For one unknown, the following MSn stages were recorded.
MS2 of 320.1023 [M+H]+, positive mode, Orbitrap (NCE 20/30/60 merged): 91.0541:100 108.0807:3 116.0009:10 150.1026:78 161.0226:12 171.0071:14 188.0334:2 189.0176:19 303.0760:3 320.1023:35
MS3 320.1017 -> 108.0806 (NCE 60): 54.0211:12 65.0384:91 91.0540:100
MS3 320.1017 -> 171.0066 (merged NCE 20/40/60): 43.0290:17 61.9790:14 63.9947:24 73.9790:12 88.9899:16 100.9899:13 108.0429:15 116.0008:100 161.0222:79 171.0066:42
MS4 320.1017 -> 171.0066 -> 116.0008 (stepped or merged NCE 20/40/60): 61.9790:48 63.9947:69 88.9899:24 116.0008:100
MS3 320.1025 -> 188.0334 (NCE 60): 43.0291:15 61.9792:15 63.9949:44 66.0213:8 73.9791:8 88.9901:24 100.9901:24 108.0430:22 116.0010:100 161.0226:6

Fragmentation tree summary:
C13H15ClN7O+ -(C8H11N3)-> C5H4ClN4O+ -(C2HNO)-> C3H3ClN3+
C13H15ClN7O+ -(C8H8N2)-> C5H7ClN5O+
1. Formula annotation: C13H14ClN7O
2. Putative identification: Benzamil
3. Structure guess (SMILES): NC(=NCc1ccccc1)NC(=O)c1nc(Cl)c(N)nc1N
